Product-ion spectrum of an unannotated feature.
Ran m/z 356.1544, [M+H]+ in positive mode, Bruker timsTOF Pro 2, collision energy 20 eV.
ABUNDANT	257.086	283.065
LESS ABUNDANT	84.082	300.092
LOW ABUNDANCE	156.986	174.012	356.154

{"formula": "C17H23ClFN3O2", "smiles": "CC(C)(C)NC(=O)N1CCC(NC(=O)c2ccc(F)c(Cl)c2)CC1"}
